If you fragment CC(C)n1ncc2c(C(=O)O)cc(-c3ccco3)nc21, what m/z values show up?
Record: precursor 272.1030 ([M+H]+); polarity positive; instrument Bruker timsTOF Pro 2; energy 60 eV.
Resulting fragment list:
# mz, Abundance [%]
77.0387, 40
91.0542, 31
102.0337, 15
102.0467, 21
103.0419, 30
103.0543, 20
104.0497, 44
114.0341, 26
117.0578, 31
119.0491, 12
128.0494, 19
129.0448, 60
129.0580, 41
130.0528, 48
156.0560, 33
157.0640, 100
CCS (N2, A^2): 160.4
